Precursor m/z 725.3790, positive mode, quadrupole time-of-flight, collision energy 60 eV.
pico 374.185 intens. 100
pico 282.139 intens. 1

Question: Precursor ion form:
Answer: [2M+Na]+
Question: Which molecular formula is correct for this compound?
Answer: C21H25N3O2
